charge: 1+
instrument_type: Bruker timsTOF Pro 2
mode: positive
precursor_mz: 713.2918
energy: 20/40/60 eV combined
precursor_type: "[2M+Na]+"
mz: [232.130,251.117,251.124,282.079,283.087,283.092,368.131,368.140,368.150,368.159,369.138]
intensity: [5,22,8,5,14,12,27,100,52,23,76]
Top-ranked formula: C18H23N3O2S.
